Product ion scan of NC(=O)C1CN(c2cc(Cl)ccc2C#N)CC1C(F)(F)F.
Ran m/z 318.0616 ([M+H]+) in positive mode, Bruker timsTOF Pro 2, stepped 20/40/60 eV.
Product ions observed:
strong (>30%): 137.0214 233.0281 256.0141 273.0407 301.0354 318.0619
medium (5-30%): 109.0266 169.0765
